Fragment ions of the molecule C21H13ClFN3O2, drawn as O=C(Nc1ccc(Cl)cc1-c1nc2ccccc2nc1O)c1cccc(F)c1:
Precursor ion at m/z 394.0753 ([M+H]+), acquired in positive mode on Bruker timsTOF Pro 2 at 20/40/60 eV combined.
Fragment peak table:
(75.023, 4) (95.030, 47) (123.025, 100) (254.049, 5) (376.069, 6) (394.076, 19)
